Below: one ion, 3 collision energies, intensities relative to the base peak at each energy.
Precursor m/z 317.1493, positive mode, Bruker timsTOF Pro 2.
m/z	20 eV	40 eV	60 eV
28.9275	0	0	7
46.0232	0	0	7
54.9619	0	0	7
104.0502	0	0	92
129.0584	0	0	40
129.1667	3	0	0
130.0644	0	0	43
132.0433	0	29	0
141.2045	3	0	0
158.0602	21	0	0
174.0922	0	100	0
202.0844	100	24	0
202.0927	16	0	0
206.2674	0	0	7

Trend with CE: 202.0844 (C12H12NO2+) dominant early, 104.0502 (C7H6N+) dominant late.
Fragmented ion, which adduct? [M+H]+. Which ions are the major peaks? 202.0844 C12H12NO2+; 174.0922 C11H12NO+; 158.0602 C10H8NO+; 132.0433 C8H6NO+; 130.0644 C9H8N+; 129.0584 C9H7N+; 104.0502 C7H6N+. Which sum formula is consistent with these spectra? C17H20N2O4. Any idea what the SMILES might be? O=C1Nc2ccccc2CC1CCC(=O)N1CCCC1C(=O)O. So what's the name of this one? (2R)-1-[3-(2-oxo-1,2,3,4-tetrahydroquinolin-3-yl)propanoyl]pyrrolidine-2-carboxylic acid.
